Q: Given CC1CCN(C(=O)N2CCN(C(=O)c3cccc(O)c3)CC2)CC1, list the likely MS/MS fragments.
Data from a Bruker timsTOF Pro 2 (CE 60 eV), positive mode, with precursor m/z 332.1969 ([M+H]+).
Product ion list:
83.087:14[C6H11+] 84.081:7[C5H10N+] 93.034:100[C6H5O+] 97.066:3[C6H9O+] 98.097:4[C6H12N+] 121.029:80[C7H5O2+] 126.092:9[C7H12NO+]
Ion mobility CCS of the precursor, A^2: 176.9
